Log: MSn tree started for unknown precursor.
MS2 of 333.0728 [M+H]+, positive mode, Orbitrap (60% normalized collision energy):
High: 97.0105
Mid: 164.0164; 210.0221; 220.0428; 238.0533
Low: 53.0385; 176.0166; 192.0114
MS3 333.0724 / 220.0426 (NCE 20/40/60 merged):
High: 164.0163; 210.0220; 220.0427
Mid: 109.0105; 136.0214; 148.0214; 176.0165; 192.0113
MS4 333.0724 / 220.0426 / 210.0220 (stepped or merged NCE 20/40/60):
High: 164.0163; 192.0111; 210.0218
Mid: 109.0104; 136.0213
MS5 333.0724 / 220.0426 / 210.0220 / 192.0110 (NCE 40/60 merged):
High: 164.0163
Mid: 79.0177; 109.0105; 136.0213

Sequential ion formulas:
C16H17N2O2S2+, minus C5H7NS gives C11H10NO2S+
Q: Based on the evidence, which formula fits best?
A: C16H16N2O2S2
Q: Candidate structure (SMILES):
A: CCn1ccc2sc(C)c(C(=O)NCc3cccs3)c2c1=O
Q: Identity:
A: 5-ETHYL-2-METHYL-4-OXO-N-[(THIOPHEN-2-YL)METHYL]-4H,5H-THIENO[3,2-C]PYRIDINE-3-CARBOXAMIDE
